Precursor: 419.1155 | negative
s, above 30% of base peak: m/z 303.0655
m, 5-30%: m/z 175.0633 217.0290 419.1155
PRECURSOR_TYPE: [M-H]-
State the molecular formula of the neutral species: C24H21ClN2O3
Determine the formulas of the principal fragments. 303.0655 C16H14ClNO3-
What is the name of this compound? AMPK activator 4
Tentative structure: c1(Cl)ccc(OC(C)(C)C(=O)Nc2ccc(OCc3ccc(C#N)cc3)cc2)cc1
Which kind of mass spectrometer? Orbitrap ID-X
CE: NCE 15%
